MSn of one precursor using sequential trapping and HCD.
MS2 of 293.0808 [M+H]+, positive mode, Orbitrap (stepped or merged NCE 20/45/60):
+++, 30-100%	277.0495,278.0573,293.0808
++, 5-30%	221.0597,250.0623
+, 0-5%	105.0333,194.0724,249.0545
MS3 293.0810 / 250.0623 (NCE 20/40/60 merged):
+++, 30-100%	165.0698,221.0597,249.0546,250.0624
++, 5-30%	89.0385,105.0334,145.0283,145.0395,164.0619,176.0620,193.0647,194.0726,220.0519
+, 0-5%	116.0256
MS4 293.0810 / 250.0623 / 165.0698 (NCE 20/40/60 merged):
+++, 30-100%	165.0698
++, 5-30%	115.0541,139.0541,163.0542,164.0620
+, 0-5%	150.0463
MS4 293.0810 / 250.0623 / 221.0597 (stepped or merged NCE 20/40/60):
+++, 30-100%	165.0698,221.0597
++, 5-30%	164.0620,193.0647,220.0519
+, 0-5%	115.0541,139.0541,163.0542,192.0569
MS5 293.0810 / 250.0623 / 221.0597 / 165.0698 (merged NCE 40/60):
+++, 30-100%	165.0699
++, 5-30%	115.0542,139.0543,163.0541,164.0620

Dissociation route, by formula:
C18H13O4+, minus C2H3O gives C16H10O3+, minus CHO gives C15H9O2+, minus C2O2 gives C13H9+
{"formula": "C18H12O4", "class": "Flavonoids", "np_class": "Shikimates and Phenylpropanoids > Flavonoids", "smiles": "o1c(-c2ccccc2)c(OC)c(=O)c2ccc3occc3c12", "name": "Karanjin", "main_genus": "Pongamia"}
